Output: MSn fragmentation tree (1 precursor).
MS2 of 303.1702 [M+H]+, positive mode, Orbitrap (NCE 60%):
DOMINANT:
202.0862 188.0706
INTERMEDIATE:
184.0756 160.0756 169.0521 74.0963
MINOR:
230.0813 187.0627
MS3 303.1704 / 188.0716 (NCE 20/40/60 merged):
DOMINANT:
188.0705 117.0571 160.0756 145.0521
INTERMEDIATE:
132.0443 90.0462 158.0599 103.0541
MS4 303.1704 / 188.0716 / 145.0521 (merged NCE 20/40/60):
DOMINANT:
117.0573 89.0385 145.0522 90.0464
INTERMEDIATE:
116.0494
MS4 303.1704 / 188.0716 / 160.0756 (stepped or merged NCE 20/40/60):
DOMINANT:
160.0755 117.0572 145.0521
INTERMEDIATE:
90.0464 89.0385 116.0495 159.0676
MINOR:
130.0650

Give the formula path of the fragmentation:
C17H23N2O3+, minus C6H13NO gives C11H10NO2+, minus C2H3O gives C9H7NO+
C17H23N2O3+, minus C6H13NO gives C11H10NO2+, minus CO gives C10H10NO+
{"formula": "C17H22N2O3", "name": "3-(2-hydroxy-6-methoxyquinolin-3-yl)-N-methyl-N-propylpropanamide", "smiles": "C(Cc1cc2cc(OC)ccc2[nH]c1=O)C(=O)N(C)CCC"}
